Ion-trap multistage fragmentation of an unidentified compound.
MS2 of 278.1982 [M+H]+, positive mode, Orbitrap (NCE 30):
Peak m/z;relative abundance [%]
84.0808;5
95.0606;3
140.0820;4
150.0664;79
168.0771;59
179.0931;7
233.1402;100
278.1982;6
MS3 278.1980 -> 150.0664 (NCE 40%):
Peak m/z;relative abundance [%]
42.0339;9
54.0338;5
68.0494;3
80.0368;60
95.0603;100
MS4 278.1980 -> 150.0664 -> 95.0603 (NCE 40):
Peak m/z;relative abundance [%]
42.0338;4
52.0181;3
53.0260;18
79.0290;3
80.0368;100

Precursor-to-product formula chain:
C14H24N5O+ -(C7H16N2)-> C7H8N3O+ -(C2HNO)-> C5H7N2+
{"formula": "C14H23N5O", "smiles": "CN(C)c1cnc(C(=O)N2CCCC(N(C)C)C2)cn1"}
